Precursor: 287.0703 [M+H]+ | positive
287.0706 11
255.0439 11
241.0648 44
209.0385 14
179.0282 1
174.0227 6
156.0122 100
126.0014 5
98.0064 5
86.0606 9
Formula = C11H14N2O5S
Fragments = 255.0439 C10H11N2O4S+; 241.0648 C10H13N2O3S+; 209.0385 C9H9N2O2S+; 156.0122 C6H6NO2S+; 126.0014 C5H4NOS+; 98.0064 C4H4NS+; 86.0606 C4H8NO+
Smiles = COCc1nc(C(=O)N2CCOCC2C(=O)O)cs1
Instrument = Bruker timsTOF Pro 2
Collision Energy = stepped 20/40/60 eV
Ccs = 160.9
